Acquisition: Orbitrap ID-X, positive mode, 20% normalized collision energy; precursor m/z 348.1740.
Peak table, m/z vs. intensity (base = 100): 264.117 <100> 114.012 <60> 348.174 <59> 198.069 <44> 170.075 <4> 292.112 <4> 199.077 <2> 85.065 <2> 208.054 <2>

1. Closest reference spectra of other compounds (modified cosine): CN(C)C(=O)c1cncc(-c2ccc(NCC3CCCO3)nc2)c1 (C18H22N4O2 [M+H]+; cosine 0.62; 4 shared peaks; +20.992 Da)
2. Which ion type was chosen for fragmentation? [M+H]+
3. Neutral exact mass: 347.1667
4. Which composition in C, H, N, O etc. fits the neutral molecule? C18H25N3O2S
5. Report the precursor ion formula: C18H26N3O2S+
6. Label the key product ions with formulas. 292.112 C14H18N3O2S+; 264.117 C13H18N3OS+; 198.069 C8H12N3OS+; 170.075 C7H12N3S+; 114.012 C3H4N3S+
7. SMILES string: CCCCC(=O)Nc1nnc(COc2ccc(C(C)(C)C)cc2)s1
